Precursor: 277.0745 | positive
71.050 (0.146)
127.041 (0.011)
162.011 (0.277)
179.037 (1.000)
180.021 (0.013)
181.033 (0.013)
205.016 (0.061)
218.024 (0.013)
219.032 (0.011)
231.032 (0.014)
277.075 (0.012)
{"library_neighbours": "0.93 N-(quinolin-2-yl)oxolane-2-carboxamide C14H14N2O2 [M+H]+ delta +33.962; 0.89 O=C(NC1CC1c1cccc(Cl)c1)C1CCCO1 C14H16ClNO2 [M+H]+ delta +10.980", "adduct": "[M+H]+", "neutral_mass": "276.0666", "candidate_formulas": "C14H13ClN2O2 (+2.4 ppm), C9H18F2O3S2 (+2.5 ppm), C8H13F4N2O2P (+7.8 ppm), C7H10ClFN8O (+8.0 ppm), C7H9F5N4O2 (+9.6 ppm); 46 CHNOPSFCl formulas within 10 ppm", "formula": "C14H13ClN2O2", "fragments": "205.016 C10H6ClN2O+; 179.037 C9H8ClN2+; 162.011 C9H5ClN+; 71.050 C4H7O+", "smiles": "O=C(Nc1cc(Cl)c2ccccc2n1)C1CCCO1", "instrument": "Bruker timsTOF Pro 2", "collision_energy": "40 eV", "ccs": "159.9"}
